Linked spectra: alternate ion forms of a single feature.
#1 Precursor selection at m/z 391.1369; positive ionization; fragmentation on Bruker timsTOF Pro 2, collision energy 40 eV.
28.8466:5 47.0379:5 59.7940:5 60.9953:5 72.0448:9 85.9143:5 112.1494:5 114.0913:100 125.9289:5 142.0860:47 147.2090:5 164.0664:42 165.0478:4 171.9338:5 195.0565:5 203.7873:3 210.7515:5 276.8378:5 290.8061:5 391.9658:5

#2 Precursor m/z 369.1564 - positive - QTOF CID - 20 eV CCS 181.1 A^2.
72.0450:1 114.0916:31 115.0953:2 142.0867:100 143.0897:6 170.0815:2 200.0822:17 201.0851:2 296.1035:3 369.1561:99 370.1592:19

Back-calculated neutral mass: 368.1477 from 391.1369 as [M+Na]+, 368.1491 from 369.1564 as [M+H]+.
Question: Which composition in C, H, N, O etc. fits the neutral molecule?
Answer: C19H20N4O4
Question: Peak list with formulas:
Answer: from the [M+Na]+ precursor, 142.0860 C7H12NO2+, 114.0913 C6H12NO+, 72.0448 C3H6NO+
Question: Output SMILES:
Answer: COc1ccc2nc(-c3noc(C4CCC(C(=O)N(C)C)O4)n3)ccc2c1
